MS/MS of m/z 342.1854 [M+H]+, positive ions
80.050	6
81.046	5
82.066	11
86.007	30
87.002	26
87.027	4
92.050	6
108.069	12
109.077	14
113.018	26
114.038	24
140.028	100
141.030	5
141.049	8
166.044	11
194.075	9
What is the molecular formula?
C16H27N3O3S
Formula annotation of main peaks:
166.044 C7H8N3S+, 140.028 C5H6N3S+, 113.018 C4H5N2S+, 87.002 C2H3N2S+, 82.066 C5H8N+
Compute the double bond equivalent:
5
Elucidated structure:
C1(OCC2CCCCO2)CCN(c2nc(CCOC)ns2)CC1
Compound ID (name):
1-[3-(2-methoxyethyl)-1,2,4-thiadiazol-5-yl]-4-[(oxan-2-yl)methoxy]piperidine
MS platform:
Bruker timsTOF Pro 2
Which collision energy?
60 eV
CCS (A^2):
184.8
